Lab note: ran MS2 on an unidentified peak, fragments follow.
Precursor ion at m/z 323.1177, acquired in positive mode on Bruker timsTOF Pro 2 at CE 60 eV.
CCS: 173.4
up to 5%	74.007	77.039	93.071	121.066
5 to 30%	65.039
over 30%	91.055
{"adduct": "[M+H]+", "formula": "C14H18N4O3S", "groups": "amide, methoxy, thioether, benzene ring", "smiles": "c1cccc(OC)c1CN(C)C(=O)CSc1n[nH]c(=O)n1C"}
